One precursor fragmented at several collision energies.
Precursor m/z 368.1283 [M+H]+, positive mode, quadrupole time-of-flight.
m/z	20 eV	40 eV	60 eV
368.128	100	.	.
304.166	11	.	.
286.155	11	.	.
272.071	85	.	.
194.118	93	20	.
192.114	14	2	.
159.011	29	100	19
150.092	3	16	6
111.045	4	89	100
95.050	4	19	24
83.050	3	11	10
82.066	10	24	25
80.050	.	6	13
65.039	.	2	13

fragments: 272.071 C10H14N3O4S+, 192.114 C10H14N3O+, 159.011 C6H7O3S+, 95.050 C6H7O+, 83.050 C5H7O+, 82.066 C5H8N+, 80.050 C5H6N+, 65.039 C5H5+
formula: C16H21N3O5S
smiles: o1c(C)cc(S(=O)(=O)NCC2CCC(c3nc(C4CC4)no3)O2)c1C
